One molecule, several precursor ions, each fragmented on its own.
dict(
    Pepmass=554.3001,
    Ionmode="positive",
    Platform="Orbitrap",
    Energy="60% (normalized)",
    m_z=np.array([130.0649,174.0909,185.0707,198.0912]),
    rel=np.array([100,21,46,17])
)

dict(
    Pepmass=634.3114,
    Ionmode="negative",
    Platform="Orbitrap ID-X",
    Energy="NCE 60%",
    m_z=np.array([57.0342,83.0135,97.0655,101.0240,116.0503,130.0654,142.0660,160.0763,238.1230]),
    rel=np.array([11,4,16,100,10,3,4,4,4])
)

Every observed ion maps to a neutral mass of 589.3140 from 554.3001 as [M+H-2H2O]+, 589.3132 from 634.3114 as [M+HCOO]-.
1. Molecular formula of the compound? C34H43N3O6
2. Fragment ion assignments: from the [M+HCOO]- precursor, 238.1230 C16H16NO-; 142.0660 C10H8N-; 130.0654 C9H8N-; 116.0503 C8H6N-; 97.0655 C6H9O-
3. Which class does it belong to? Indoles
4. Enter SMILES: CC(=O)NC1CC(=O)C23C(=O)NC(Cc4c[nH]c5ccccc45)C2C(C)=C(C)C(O)C3C=CCC(C)C=C(C)C(O)C1O
